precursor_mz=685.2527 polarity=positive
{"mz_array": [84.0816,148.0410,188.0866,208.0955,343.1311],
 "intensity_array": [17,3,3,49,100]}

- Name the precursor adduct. [2M+H]+
- MolecularFormula: C13H21F3N2O3S
- What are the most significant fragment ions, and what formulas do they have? 208.0955 C9H13F3NO+, 84.0816 C5H10N+
- Deduced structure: O=C(CCC(F)(F)F)N1CCC(S(=O)(=O)N2CCCC2)CC1
- What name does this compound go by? 4,4,4-trifluoro-1-[4-(pyrrolidine-1-sulfonyl)piperidin-1-yl]butan-1-one
- Instrument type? Bruker timsTOF Pro 2
- Energy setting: stepped 20/40/60 eV
- Collision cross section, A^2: 245.7
